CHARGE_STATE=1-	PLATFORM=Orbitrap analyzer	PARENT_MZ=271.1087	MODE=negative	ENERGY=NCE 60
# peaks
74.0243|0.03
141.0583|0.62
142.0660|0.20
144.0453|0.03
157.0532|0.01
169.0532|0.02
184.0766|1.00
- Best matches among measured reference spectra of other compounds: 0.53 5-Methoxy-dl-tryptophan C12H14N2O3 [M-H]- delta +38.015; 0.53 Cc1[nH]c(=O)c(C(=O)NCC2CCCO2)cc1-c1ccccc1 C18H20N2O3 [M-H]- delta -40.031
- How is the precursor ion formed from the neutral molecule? [M-H]-
- What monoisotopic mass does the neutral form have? 272.1161
- Formula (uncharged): C15H16N2O3
- Assign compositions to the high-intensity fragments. 184.0766 C12H10NO-, 142.0660 C10H8N-, 141.0583 C10H7N-
- Informative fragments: 74.0243 = glycinate
- Annotation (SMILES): CC(=O)c1ccc2cc(NCC(N)C(=O)O)ccc2c1
- Compound: L-ANAP
